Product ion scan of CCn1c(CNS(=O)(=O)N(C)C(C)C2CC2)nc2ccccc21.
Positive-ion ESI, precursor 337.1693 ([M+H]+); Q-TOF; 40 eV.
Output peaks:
{"peaks": [[118.0659, 3], [119.0614, 14], [131.0613, 10], [145.0768, 4], [146.0722, 15], [147.0928, 2], [157.0769, 4], [159.0926, 100], [162.0795, 2], [174.1034, 12], [238.0650, 56], [240.0625, 4]]}
CCS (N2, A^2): 180.7
